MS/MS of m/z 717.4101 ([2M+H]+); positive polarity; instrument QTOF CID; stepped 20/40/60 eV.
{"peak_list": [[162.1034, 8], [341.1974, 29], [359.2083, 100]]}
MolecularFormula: C19H26N4O3. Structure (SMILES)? C1(CNC(=O)COc2cc(C)cc(C)c2)CC(c2nncn2C)CC1O.
